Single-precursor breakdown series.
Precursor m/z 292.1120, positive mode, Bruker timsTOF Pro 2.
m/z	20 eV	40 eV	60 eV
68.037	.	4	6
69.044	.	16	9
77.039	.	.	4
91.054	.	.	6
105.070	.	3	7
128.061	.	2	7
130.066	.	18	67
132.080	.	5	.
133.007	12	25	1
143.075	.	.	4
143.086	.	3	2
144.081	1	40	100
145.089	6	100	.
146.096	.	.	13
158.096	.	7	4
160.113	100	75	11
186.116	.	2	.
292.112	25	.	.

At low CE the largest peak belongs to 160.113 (C11H14N+); by high CE, 144.081 (C10H10N+) is largest.
Adduct: [M+H]+
Fragments: 160.113 C11H14N+; 146.096 C10H12N+; 145.089 C10H11N+; 144.081 C10H10N+; 133.007 C3H5N2O2S+; 130.066 C9H8N+; 69.044 C3H5N2+
Formula: C14H17N3O2S
Smiles: Cc1cc(C)c2c(c1)N(S(=O)(=O)c1cn[nH]c1)CCC2
Name: 5,7-dimethyl-1-(1H-pyrazole-4-sulfonyl)-1,2,3,4-tetrahydroquinoline
